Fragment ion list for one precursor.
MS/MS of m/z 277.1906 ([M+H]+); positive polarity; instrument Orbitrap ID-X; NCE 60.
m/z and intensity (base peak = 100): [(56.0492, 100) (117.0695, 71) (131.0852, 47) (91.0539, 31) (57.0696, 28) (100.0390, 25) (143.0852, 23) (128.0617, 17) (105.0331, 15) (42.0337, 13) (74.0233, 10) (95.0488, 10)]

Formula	C16H24N2O2
Smiles	CC(C)(C)OC(=O)N1CCC(N)(c2ccccc2)CC1
Name	tert-butyl 4-amino-4-phenylpiperidine-1-carboxylate
